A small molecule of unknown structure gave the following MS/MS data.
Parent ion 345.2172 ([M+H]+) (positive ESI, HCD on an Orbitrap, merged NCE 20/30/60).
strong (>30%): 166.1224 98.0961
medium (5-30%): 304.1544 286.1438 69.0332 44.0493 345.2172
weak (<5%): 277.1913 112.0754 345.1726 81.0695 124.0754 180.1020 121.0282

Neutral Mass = 344.2100
Precursor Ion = C20H29N2O3+
Fragments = 286.1438 C17H20NO3+; 166.1224 C10H16NO+; 98.0961 C6H12N+; 69.0332 C4H5O+; 44.0493 C2H6N+
Formula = C20H28N2O3
Rdbe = 8
Groups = amide, benzene ring, piperidine
Name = 4-[(1-CYCLOPROPANECARBONYLPIPERIDIN-3-YL)METHOXY]-N-(PROPAN-2-YL)BENZAMIDE
Smiles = CC(C)NC(=O)c1ccc(OCC2CCCN(C(=O)C3CC3)C2)cc1
